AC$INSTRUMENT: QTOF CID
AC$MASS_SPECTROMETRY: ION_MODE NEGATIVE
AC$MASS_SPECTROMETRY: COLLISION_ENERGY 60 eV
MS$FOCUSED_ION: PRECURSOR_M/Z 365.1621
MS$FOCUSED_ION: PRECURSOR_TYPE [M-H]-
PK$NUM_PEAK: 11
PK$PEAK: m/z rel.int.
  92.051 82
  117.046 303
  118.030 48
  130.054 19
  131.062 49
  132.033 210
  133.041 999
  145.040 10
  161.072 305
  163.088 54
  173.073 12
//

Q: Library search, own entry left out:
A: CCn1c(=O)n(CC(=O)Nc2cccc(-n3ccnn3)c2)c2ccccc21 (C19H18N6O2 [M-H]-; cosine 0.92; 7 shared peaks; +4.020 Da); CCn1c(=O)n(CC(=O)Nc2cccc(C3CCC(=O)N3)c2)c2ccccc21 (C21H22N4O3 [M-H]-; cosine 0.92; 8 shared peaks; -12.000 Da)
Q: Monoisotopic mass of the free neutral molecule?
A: 366.1692
Q: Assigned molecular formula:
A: C20H22N4O3
Q: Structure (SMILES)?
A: CCNC(=O)c1cccc(NC(=O)Cn2c(=O)n(CC)c3ccccc32)c1
